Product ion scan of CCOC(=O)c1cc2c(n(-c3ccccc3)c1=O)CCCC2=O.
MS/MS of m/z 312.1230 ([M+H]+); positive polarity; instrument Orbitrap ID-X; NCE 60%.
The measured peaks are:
strong (>30%): 182.0602 210.0916 220.0758 238.0862 284.0919
medium (5-30%): 154.0651 165.0700 167.0731 180.0809 182.0966 192.0808 196.0758 210.0552 236.0706 248.0706 266.0812
